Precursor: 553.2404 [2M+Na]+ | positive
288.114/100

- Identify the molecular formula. C13H19N3OS
- Note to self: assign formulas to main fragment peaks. 288.114 C13H19N3NaOS+
- Which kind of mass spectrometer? Bruker timsTOF Pro 2
- Collision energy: 20 eV
- Collision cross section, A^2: 227.0
